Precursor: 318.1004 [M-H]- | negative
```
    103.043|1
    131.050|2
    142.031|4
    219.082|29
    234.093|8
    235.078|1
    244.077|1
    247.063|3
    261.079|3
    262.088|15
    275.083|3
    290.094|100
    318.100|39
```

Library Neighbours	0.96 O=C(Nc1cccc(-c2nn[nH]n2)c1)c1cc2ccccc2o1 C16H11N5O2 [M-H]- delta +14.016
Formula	C17H13N5O2
Fragments	234.093 C16H12NO-; 142.031 C9H4NO-
Groups	amide; benzene ring; furan
Smiles	o1c(C(=O)Nc2cccc(-c3nnn[nH]3)c2)cc2cc(C)ccc12
Instrument	Bruker timsTOF Pro 2
Collision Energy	20 eV
Ccs	187.4
